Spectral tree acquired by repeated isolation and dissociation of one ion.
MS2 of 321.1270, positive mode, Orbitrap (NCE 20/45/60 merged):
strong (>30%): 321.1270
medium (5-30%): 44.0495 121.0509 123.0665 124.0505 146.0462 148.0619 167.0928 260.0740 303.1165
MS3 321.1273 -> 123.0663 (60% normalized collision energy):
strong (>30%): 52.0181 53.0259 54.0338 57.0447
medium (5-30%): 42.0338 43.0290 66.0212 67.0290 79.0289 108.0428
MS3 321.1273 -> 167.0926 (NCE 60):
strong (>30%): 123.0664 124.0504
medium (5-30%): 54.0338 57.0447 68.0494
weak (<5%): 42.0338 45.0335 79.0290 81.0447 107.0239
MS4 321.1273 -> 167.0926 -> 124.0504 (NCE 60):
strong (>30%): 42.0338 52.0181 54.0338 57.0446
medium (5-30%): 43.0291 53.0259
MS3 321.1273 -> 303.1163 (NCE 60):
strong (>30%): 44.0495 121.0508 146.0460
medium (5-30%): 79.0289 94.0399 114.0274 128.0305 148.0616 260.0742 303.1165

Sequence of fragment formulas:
C14H15F2N6O+ -(H2O)-> C14H13F2N6+
1. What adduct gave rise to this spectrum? [M+H]+
2. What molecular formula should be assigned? C14H14F2N6O
3. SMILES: Cn1ncc2c(NCCO)nc(Nc3ccc(F)c(F)c3)nc21
